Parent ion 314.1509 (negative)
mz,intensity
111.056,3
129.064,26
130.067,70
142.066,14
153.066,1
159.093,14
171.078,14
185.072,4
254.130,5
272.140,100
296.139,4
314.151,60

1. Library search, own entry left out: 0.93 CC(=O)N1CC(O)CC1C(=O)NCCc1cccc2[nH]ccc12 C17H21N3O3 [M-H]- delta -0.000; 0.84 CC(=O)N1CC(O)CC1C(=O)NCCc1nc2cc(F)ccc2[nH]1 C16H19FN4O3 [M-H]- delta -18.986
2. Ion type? [M-H]-
3. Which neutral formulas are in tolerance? C17H21N3O3 (-0.4 ppm), C8H23FN7O3P (-0.7 ppm), C14H25ClF3NO (+1.6 ppm), C15H26NO4P (-5.6 ppm), C17H21F4N (-9.0 ppm); 34 CHNOPSFCl formulas within 10 ppm
4. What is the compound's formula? C17H21N3O3
5. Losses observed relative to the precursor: C2H2O (ketene) to 272.140
6. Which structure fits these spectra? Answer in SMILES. CC(=O)N1CC(O)CC1C(=O)NCCc1cc2ccccc2[nH]1
7. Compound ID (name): (2R,4S)-1-acetyl-4-hydroxy-N-[2-(1H-indol-2-yl)ethyl]pyrrolidine-2-carboxamide
8. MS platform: Bruker timsTOF Pro 2
9. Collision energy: stepped 20/40/60 eV
10. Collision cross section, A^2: 170.7
